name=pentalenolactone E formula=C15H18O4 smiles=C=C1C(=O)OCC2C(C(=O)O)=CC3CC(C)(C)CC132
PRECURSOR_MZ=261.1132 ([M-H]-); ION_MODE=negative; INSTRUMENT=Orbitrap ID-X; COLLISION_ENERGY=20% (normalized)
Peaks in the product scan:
173.133=28
189.128=4
217.123=82
261.112=100
